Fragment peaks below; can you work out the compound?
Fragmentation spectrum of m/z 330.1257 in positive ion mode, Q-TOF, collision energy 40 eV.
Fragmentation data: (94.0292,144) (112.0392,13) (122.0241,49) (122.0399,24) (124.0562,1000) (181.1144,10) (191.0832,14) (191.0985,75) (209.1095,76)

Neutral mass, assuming [M+H]+: 330.1257 - 1.0073 = 329.1184 Da.
Accurate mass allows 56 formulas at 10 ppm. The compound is C17H16FN3O3 (+2.6 ppm, 11 rings plus double bonds).
The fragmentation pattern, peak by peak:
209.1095 C11H14FN2O+, loss of C6H3NO2
191.0985 C11H12FN2+, loss of C6H5NO3
124.0562 C7H7FN+, loss of C10H10N2O3
122.0241 C6H4NO2+, loss of C11H13FN2O
94.0292 C5H4NO+, loss of C12H13FN2O2
Structural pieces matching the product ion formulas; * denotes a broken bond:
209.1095 *N(C)C1CCN(c2ccccc2F)C1=O
124.0562 *CN(*)c1ccccc1F
122.0241 *C(=O)c1ncccc1O
94.0292 *c1ncccc1O
This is N-[1-(2-fluorophenyl)-2-oxopyrrolidin-3-yl]-3-hydroxy-N-methylpyridine-2-carboxamide (C17H16FN3O3): c1ccc(F)c(N2CCC(N(C)C(=O)c3ncccc3O)C2=O)c1
